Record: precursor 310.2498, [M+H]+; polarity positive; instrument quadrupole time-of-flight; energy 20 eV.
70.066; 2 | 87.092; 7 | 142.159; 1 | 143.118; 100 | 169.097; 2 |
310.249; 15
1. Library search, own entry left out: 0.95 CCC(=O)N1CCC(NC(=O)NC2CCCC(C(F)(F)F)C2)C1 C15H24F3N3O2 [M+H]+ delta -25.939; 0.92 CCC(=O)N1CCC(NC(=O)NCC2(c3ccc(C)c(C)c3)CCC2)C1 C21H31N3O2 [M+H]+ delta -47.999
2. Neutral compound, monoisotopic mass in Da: 309.2416
3. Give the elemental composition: C17H31N3O2
4. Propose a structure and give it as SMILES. CCC(=O)N1CCC(NC(=O)NC(C)CC2CCCCC2)C1
